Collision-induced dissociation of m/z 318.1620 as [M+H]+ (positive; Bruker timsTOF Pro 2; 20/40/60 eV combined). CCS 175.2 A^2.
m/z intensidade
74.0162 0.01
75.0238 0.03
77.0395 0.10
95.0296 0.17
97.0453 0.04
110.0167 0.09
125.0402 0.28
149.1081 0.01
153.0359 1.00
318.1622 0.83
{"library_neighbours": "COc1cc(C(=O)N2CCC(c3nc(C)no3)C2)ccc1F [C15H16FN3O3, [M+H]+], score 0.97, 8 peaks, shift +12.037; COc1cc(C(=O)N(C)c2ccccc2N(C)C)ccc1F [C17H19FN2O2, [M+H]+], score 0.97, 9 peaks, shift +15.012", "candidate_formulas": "C12H23F4N3S (-0.5 ppm), C11H26Cl2FN5 (-0.6 ppm), C18H24NO2P (+0.8 ppm), C17H20FN3O2 (+2.4 ppm), C14H24ClF4N (+4.4 ppm); 31 CHNOPSFCl formulas within 10 ppm", "formula": "C17H20FN3O2", "fragments": "153.0359 C8H6FO2+; 125.0402 C7H6FO+; 95.0296 C6H4F+", "smiles": "COc1cc(C(=O)N2CCC(Cc3ncc[nH]3)CC2)ccc1F", "name": "1-(4-fluoro-3-methoxybenzoyl)-4-[(1H-imidazol-2-yl)methyl]piperidine"}
